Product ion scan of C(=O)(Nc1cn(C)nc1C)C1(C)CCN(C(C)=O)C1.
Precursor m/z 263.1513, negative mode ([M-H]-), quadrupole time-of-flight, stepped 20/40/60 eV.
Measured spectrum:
122.034 12 C5H4N3O-
178.096 7
221.022 6
221.140 100 C11H17N4O-
263.153 78 C13H19N4O2-
